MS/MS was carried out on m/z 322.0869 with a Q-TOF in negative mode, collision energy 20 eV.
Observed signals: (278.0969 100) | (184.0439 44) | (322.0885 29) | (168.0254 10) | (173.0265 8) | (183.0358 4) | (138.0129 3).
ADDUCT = [M-H]-
FORMULA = C14H17N3O4S
GROUPS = carboxylic acid; sulfonamide; benzene ring; pyrazole
SMILES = c1cc(CC)c(C(=O)O)cc1S(=O)(=O)NCc1cnn(C)c1
NAME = 2-ethyl-5-{[(1-methyl-1H-pyrazol-4-yl)methyl]sulfamoyl}benzoic acid
